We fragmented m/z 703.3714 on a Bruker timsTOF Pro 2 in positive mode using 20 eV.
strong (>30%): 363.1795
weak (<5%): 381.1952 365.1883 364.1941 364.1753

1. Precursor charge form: [2M+Na]+
2. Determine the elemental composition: C19H24N4O2
3. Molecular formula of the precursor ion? C38H48N8NaO4+
4. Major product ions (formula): 363.1795 C19H24N4NaO2+
